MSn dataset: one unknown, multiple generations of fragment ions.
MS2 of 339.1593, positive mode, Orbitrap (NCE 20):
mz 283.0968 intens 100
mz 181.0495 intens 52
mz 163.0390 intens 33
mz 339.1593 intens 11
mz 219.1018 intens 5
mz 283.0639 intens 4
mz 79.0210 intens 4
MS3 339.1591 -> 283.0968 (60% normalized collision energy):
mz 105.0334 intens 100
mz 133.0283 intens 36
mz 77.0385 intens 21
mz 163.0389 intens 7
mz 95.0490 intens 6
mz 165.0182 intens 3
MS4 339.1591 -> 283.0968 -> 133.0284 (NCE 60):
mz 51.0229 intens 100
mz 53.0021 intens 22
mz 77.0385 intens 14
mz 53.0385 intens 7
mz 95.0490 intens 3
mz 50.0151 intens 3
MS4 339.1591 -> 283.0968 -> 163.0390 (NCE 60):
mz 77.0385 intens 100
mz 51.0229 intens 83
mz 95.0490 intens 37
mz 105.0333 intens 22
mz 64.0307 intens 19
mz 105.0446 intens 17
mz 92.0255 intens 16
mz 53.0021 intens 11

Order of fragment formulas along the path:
C21H23O4+ -(C4H8)-> C17H15O4+ -(C9H10O2)-> C8H5O2+
C21H23O4+ -(C4H8)-> C17H15O4+ -(C8H8O)-> C9H7O3+
Which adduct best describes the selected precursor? [M+H]+
Elemental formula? C21H22O4
What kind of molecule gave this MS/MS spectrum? Phenylpropanoids and polyketides > Linear 1,3-diarylpropanoids
Structure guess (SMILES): COc1ccc(C(=O)C=Cc2ccc(O)cc2)c(O)c1CC=C(C)C
Which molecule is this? 4-Hydroxyderricin
